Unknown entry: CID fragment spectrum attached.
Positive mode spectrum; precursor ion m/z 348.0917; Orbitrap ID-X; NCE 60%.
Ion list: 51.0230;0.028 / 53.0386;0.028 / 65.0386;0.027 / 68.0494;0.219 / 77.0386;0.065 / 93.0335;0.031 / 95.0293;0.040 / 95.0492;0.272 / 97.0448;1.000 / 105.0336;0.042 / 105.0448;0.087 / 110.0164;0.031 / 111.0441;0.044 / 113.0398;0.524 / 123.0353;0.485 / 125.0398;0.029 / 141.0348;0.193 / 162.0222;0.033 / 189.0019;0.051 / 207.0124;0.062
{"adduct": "[M+H]+", "formula": "C14H18FNO6S", "smiles": "N1(S(=O)(=O)c2cc(F)ccc2OC)CC(OC)CC1C(=O)OC"}
